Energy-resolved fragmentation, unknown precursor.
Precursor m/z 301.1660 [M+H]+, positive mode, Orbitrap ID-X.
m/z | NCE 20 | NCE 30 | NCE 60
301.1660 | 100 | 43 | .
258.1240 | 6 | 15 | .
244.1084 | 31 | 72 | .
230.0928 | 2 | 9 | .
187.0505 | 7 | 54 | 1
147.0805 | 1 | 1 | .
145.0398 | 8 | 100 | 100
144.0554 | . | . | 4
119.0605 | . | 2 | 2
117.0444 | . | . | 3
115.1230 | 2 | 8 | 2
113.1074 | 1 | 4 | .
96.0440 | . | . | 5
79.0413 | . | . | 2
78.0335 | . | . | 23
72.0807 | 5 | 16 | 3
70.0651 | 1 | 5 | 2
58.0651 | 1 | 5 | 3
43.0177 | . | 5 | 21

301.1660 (C16H21N4O2+) rules the low-energy spectrum, and 145.0398 (C8H5N2O+) rules the high-energy one.
Major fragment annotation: 258.1240 C14H16N3O2+; 244.1084 C13H14N3O2+; 187.0505 C10H7N2O2+; 145.0398 C8H5N2O+; 78.0335 C5H4N+; 72.0807 C4H10N+
Q: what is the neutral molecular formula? C16H20N4O2
Structure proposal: Cc1onc(-c2cccnc2)c1C(=O)N1CCCN(C)CC1
